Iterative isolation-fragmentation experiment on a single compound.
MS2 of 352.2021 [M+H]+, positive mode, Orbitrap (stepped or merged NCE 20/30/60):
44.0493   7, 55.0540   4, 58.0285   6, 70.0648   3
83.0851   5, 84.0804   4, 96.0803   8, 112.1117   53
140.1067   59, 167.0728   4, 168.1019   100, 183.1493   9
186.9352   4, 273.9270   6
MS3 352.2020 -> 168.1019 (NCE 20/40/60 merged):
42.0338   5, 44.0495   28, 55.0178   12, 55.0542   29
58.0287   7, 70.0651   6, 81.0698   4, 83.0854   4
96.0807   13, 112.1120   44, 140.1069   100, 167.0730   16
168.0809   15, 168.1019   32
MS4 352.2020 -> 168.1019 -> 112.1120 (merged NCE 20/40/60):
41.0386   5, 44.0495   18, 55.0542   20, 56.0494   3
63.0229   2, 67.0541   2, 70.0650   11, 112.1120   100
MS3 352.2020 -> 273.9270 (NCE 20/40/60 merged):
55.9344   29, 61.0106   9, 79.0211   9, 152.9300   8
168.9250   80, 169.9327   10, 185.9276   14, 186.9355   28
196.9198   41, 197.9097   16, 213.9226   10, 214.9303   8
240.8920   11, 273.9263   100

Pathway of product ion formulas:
C21H26N3O2+ -(C12H12N2)-> C9H14NO2+ -(C2O2)-> C7H14N+
Identify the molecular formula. C21H25N3O2
Inferred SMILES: O=C(CN1CCCCCCC1=O)NC(c1ccccc1)c1ccccn1
